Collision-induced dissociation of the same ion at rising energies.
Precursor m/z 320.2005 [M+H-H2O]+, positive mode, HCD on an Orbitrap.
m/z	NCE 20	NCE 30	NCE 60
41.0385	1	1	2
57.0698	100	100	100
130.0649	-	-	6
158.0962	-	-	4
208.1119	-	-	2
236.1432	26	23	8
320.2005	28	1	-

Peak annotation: 236.1432 C17H18N+; 57.0698 C4H9+
Best-fit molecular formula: C22H27NO2
2D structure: CC(C)(C)C(=O)N1CCCC1C(O)(c1ccccc1)c1ccccc1
